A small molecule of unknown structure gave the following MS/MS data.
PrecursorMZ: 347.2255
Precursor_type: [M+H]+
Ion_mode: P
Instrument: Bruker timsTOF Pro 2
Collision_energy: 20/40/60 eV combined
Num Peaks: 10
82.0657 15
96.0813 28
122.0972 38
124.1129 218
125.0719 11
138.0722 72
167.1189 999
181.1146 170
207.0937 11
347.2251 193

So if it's [M+H]+, the molecule itself is 347.2255 - 1.0073 = 346.2182 Da.
Got 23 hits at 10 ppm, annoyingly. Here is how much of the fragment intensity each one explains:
C16H28F2N4O2 +0.6 ppm, 99%
C17H32FN2O2P -0.9 ppm, 99%
C19H27FN4O +3.9 ppm, 100%
On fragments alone C19H27FN4O and C16H28F2N4O2 are a draw. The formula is C19H27FN4O (+3.9 ppm, RDBE 8).
Diagnostic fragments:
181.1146 C10H14FN2+, loss of C9H14N2O
167.1189 C9H15N2O+, loss of C10H13FN2
138.0722 C8H9FN+, loss of C11H19N3O
124.1129 C8H14N+, loss of C11H14FN3O
Candidate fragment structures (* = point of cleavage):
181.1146 *N1CCN(c2ccccc2F)CC1
167.1189 *C(=O)NC1CCN(C2CC2)CC1
124.1129 *C1CCN(C2CC2)CC1
Identified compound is N-(1-cyclopropylpiperidin-4-yl)-4-(2-fluorophenyl)piperazine-1-carboxamide; C19H27FN4O; O=C(NC1CCN(C2CC2)CC1)N1CCN(c2ccccc2F)CC1
